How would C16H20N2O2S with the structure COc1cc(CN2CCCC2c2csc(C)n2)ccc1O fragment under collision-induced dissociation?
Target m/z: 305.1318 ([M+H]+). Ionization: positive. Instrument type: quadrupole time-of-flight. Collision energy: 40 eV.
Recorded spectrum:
short [below 5%]: m/z 111.027, 169.080
medium [5-30%]: m/z 94.042, 122.037, 152.053
tall [above 30% of base peak]: m/z 137.060
CCS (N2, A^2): 171.4
